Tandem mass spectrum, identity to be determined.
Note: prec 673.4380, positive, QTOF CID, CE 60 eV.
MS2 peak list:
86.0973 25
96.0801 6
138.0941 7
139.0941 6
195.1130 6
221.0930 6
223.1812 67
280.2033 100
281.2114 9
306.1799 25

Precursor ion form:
[2M+H]+
Calc. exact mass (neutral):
336.2161
Give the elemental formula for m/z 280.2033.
C15H26N3O2+
Which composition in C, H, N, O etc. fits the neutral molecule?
C17H28N4O3
What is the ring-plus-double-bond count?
6
What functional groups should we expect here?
amide, urea, piperidine
Output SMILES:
CNC(=O)NCC(=O)N1CCC2(CC1)CC2C(=O)N1CCCCC1
